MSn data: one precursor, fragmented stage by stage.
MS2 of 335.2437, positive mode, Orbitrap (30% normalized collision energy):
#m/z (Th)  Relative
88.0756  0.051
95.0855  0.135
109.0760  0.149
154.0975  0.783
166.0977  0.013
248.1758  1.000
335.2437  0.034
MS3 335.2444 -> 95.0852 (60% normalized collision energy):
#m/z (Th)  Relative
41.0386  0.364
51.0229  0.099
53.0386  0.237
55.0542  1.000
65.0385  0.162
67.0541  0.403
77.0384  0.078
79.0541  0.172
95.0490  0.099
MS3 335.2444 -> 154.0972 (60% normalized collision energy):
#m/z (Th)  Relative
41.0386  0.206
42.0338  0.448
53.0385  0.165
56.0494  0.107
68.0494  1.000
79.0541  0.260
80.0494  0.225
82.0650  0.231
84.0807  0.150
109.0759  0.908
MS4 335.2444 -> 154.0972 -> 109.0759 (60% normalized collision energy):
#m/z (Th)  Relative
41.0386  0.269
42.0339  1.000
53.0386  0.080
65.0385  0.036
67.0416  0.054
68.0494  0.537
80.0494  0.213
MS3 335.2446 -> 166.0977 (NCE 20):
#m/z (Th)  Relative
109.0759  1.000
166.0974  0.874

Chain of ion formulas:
C18H31N4O2+ -(C11H20N4O2)-> C7H11+
C18H31N4O2+ -(C11H19NO)-> C7H12N3O+ -(CH3NO)-> C6H9N2+
C18H31N4O2+ -(C10H19NO)-> C8H12N3O+
Which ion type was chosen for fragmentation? [M+H]+. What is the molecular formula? C18H30N4O2. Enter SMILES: Cc1cc(C)n(CC(=O)NCC2(N3CCOCC3)CCCCC2)n1.
